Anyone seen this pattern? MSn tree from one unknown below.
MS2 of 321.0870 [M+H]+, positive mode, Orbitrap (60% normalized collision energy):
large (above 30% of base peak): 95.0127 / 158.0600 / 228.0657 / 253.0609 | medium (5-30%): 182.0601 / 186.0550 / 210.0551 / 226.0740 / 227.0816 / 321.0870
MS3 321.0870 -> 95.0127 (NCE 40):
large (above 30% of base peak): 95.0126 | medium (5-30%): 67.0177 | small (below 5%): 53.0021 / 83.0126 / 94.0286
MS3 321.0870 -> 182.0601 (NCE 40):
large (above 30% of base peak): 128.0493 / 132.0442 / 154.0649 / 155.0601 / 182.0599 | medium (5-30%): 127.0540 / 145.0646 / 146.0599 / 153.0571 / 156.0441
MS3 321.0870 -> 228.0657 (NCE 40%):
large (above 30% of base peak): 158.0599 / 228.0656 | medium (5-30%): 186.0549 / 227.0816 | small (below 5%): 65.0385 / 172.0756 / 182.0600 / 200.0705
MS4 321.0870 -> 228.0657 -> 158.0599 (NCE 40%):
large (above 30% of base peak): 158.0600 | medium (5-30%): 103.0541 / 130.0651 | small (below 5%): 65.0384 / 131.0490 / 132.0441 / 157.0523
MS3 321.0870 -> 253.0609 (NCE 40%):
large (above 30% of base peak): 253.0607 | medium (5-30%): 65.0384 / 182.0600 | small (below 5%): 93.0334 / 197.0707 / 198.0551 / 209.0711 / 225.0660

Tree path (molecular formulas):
C18H13N2O4+ -(C13H10N2O2)-> C5H3O2+
C18H13N2O4+ -(C6H5NO3)-> C12H8NO+
C18H13N2O4+ -(C4H4O)-> C14H9N2O3+
formula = C18H12N2O4
smiles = O=C(Nc1ccc(-c2nc3ccccc3o2)c(O)c1)c1ccco1
